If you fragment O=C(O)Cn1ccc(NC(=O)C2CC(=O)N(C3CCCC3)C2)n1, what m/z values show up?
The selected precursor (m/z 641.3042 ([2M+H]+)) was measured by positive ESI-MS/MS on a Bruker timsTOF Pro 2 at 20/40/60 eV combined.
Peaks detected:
ions:
  - {mz: 98.097, intensity: 0.198}
  - {mz: 178.061, intensity: 0.052}
  - {mz: 224.067, intensity: 0.503}
  - {mz: 321.156, intensity: 1.000}
